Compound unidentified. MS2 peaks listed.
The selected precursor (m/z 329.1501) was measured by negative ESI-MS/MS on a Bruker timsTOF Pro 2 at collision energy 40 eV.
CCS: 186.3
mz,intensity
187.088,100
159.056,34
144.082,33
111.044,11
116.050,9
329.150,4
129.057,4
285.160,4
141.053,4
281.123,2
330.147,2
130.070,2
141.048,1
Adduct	[M-H]-
Neutral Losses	CO2 (carbon dioxide) to 285.160
Formula	C18H22N2O4
Smiles	CCn1cc(C(=O)NC2(CC(=O)O)CCOCC2)c2ccccc21
